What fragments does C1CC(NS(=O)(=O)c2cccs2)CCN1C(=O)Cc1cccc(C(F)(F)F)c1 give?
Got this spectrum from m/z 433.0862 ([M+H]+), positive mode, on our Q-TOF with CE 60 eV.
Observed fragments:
82.0658:2[C5H8N+] 84.0815:29[C5H10N+] 109.0454:8 146.9578:4 159.0421:100
